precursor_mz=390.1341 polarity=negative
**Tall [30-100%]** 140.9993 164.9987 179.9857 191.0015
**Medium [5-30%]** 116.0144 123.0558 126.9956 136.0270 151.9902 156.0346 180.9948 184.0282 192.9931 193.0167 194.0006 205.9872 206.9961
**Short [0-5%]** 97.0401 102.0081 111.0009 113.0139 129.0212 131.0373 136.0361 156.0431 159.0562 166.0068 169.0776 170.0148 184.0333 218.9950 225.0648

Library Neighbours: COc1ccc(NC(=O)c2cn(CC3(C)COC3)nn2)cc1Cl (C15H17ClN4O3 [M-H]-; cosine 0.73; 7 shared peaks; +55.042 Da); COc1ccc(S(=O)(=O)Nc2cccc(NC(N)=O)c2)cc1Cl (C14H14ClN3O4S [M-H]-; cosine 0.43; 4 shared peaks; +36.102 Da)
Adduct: [M-H]-
Formula: C18H22ClN5O3
Smiles: CN(C)C(=O)Cn1cc(C(=O)Nc2cc(Cl)ccc2OCC2CCC2)nn1
Instrument: Bruker timsTOF Pro 2
Collision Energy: 60 eV
Ccs: 198.6
